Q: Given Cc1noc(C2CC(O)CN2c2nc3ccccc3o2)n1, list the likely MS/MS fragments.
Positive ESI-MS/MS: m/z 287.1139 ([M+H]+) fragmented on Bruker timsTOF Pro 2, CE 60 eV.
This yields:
strong (>30%): 147.056 185.072
medium (5-30%): 77.039 93.034 93.046 120.044 130.066 133.053 156.069 157.077 158.061 159.056
